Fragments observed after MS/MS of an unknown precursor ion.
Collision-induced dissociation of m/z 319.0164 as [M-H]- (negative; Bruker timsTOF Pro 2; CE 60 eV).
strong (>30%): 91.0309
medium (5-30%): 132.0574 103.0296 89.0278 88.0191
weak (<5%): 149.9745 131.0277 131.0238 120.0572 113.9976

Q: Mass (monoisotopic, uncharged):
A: 320.0232
Q: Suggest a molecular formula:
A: C14H10Cl2N4O
Q: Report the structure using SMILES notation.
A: Cc1nnc2ccc(C(=O)Nc3ccc(Cl)c(Cl)c3)cn12
